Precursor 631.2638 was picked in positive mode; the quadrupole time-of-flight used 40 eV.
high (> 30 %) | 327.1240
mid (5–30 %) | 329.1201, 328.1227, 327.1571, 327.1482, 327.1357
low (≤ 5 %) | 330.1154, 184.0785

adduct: [2M+Na]+
formula: C15H20N4OS
smiles: c1(CC(Sc2nnc(CC)n2C)C(=O)NC)ccccc1
